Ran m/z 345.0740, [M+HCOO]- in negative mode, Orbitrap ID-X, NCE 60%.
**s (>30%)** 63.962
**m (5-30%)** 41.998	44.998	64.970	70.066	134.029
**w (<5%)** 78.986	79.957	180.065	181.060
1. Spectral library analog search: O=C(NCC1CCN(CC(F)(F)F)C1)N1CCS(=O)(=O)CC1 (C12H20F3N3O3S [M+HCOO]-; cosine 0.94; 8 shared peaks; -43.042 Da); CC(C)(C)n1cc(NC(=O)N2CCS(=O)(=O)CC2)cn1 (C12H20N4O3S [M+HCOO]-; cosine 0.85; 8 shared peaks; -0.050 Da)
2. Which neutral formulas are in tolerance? C10H15F3N2O3S (+0.8 ppm), C12H19ClF2O2S (-1.5 ppm), C14H17ClO5 (-2.2 ppm), C14H18FO2PS (+2.9 ppm); 26 CHNOPSFCl formulas within 5 ppm
3. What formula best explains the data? C10H15F3N2O3S
4. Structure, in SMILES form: O=C(NCC1(C(F)(F)F)CC1)N1CCS(=O)(=O)CC1
